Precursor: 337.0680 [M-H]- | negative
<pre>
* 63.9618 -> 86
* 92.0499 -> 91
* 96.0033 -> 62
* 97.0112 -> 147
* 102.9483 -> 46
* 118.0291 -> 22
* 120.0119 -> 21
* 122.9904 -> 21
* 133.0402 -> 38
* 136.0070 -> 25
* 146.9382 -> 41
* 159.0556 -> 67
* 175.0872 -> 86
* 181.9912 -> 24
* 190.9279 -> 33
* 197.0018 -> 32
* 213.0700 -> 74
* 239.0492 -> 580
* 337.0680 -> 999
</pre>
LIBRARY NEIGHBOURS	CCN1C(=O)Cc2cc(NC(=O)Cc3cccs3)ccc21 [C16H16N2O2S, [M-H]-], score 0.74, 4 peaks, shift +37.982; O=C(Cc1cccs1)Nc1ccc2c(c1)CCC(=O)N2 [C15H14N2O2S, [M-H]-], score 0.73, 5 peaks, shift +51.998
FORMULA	C15H18N2O3S2
PRECURSOR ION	C15H17N2O3S2-
FRAGMENTS	239.0492 C10H11N2O3S-, 213.0700 C9H13N2O2S-, 97.0112 C5H5S-, 92.0499 C6H6N-, 63.9618 O2S-
SMILES	CC(C)NS(=O)(=O)c1ccc(NC(=O)Cc2cccs2)cc1
INSTRUMENT	Orbitrap ID-X
COLLISION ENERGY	stepped or merged NCE 20/45/60
